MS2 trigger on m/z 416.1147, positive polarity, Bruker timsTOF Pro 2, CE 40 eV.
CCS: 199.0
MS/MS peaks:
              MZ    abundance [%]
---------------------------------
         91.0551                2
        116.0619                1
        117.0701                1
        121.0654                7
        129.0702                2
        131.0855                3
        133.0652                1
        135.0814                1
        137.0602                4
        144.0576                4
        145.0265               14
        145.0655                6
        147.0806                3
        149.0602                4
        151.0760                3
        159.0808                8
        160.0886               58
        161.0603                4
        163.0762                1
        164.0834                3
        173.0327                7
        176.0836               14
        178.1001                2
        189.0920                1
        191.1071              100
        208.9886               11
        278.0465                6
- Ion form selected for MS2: [M+H]+
- What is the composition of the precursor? C19H21F3NO4S+
- What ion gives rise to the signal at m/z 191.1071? C12H15O2+
- What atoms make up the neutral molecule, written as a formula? C19H20F3NO4S
- What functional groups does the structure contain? methoxy, sulfonamide, benzene ring, pyrrolidine, trifluoromethyl
- Structure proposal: COc1ccc(C2CCCN2S(=O)(=O)c2ccc(C(F)(F)F)cc2)cc1OC
